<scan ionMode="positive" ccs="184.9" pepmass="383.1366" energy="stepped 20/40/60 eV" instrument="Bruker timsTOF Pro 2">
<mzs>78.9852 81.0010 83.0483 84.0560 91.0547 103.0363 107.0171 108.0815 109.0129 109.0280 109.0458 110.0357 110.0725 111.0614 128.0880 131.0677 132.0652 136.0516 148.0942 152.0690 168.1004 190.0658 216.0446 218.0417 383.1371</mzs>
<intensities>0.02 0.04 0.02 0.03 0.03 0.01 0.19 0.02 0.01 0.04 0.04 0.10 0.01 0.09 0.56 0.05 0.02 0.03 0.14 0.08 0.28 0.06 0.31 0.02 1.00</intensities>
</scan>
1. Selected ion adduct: [M+H]+
2. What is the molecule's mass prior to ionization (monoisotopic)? 382.1286
3. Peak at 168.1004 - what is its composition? C7H13F3N+
4. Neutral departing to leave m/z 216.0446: C7H12F3N
5. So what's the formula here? C14H21F3N4O3S
6. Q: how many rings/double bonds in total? 5
7. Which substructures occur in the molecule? urea, pyrrolidine, pyrazole, trifluoromethyl
8. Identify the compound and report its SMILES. n1(CCS(C)(=O)=O)ccc(NC(=O)N2CCC(C(F)(F)F)C2(C)C)n1
